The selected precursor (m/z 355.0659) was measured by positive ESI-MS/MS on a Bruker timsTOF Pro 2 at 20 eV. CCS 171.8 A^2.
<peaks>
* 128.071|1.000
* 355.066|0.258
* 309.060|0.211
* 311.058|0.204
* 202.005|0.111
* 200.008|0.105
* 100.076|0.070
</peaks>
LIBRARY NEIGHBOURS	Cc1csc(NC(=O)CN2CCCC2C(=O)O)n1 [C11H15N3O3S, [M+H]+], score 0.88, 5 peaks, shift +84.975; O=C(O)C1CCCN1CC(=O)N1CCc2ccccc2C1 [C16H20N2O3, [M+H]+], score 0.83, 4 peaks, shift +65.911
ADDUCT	[M+H]+
FORMULA	C15H19BrN2O3
SMILES	C1CC(C(=O)O)N(CC(=O)N(C)Cc2ccccc2Br)C1
NAME	1-({[(2-bromophenyl)methyl](methyl)carbamoyl}methyl)pyrrolidine-2-carboxylic acid
